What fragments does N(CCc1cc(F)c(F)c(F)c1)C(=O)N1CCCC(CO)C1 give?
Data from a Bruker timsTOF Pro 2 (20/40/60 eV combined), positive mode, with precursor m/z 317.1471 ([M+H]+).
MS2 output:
81.0706	4	C6H9+
88.0398	2
98.0972	31	C6H12N+
116.1077	95	C6H14NO+
119.0295	3	C8H4F+
139.0357	2	C8H5F2+
142.0869	18	C7H12NO2+
159.0423	6	C8H6F3+
299.1367	3	C15H18F3N2O+
317.1482	100	C15H20F3N2O2+
CCS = 161.2
